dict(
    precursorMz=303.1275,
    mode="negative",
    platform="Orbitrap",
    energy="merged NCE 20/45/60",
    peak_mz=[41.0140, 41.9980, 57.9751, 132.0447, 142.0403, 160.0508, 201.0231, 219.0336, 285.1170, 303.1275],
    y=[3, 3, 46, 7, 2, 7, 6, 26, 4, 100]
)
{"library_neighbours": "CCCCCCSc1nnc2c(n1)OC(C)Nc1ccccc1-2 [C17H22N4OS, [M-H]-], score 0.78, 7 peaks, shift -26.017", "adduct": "[M]-", "formula": "C17H18FNO3", "precursor_ion": "C17H18FNO3-", "fragments": "285.1170 C17H16FNO2-; 219.0336 C11H6FNO3-; 201.0231 C11H4FNO2-", "neutral_losses": "H2O (water) to 285.1170", "smiles": "O=C(CC1CCCC1)OCc1cc(-c2ccc(F)cc2)on1"}
